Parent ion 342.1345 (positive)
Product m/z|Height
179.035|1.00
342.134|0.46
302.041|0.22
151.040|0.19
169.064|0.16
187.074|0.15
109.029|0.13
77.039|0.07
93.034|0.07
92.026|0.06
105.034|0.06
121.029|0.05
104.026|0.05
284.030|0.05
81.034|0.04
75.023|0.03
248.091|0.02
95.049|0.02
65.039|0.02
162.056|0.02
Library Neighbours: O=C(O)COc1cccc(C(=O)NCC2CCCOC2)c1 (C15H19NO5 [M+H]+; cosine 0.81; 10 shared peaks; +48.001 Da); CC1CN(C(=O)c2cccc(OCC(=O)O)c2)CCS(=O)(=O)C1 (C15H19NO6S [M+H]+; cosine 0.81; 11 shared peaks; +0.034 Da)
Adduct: [M+H]+
Formula: C19H19NO5
Fragments: 187.074 C12H11O2+, 179.035 C9H7O4+, 151.040 C8H7O3+
Smiles: O=C(O)COc1cccc(C(=O)N2CCC(Oc3ccccc3)C2)c1
Instrument: Bruker timsTOF Pro 2
Collision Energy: 20/40/60 eV combined
Ccs: 180.0
